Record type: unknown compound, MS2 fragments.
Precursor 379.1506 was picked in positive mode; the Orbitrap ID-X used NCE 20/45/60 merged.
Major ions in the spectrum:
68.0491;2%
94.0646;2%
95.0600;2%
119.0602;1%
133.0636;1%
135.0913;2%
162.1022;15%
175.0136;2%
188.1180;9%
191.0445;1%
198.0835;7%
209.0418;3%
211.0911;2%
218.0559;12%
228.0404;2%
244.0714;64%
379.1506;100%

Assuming [M+H]+, subtracting the adduct gives 379.1506 - 1.0073 = 378.1433 Da for the neutral.
Mass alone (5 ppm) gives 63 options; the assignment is C17H20F2N6S, error -1.3 ppm, RDBE 10.
Interpretation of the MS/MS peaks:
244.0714 C10H12F2N3S+, loss of C7H9N3
218.0559 C8H10F2N3S+, loss of C9H11N3
198.0835 C9H10F2N3+, loss of C8H11N3S
188.1180 C11H14N3+, loss of C6H7F2N3S
162.1022 C9H12N3+, loss of C8H9F2N3S
These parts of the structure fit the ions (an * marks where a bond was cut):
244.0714 *CCN(CC*)c1cc(C(F)F)nc(SC)n1
188.1180 *CCN(CC*)c1ccnc(C2CC2)n1
Conclusion: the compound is CSc1nc(C(F)F)cc(N2CCN(c3ccnc(C4CC4)n3)CC2)n1, formula C17H20F2N6S.
